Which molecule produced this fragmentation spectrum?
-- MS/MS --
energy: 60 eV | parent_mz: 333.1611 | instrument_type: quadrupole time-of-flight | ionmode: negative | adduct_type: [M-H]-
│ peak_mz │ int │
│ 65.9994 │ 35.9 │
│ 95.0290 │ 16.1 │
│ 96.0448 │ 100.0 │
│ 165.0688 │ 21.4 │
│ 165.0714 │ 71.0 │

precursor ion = C21H21N2O2-
formula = C21H22N2O2
rdbe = 12
groups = amide, benzene ring
smiles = Cc1noc(C)c1C(=O)NCCC(c1ccccc1)c1ccccc1
